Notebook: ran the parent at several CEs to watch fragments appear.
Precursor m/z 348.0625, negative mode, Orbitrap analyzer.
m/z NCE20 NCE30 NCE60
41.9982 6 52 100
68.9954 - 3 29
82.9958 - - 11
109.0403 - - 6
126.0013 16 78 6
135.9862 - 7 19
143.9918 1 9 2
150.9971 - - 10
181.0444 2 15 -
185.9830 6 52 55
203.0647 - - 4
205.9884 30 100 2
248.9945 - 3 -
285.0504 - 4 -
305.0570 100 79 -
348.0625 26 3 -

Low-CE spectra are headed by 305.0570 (C12H12F3N2O2S-); high-CE spectra are headed by 41.9982 (CNO-).
- Adduct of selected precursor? [M-H]-
- Composition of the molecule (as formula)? C13H14F3N3O3S
- Identify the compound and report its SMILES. CC(C)CN1C(=O)NC(NC(=O)c2cccs2)(C(F)(F)F)C1=O
